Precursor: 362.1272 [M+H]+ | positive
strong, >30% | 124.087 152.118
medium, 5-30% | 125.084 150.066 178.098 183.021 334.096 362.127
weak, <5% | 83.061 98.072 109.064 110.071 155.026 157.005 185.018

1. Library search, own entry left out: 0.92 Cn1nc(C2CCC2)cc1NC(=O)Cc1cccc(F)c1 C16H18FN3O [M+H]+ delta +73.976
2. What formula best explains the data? C18H20ClN3O3
3. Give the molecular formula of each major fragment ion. 334.096 C16H17ClN3O3+, 183.021 C9H8ClO2+, 178.098 C9H12N3O+, 152.118 C8H14N3+, 150.066 C7H8N3O+, 124.087 C6H10N3+
4. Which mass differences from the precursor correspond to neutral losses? C2H4 (ethylene) to 334.096
5. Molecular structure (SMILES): C1CC(c2cc(NC(=O)Cc3cc(Cl)c4c(c3)OCCO4)n(C)n2)C1
6. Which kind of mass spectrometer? Bruker timsTOF Pro 2
7. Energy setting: 40 eV
8. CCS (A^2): 192.6
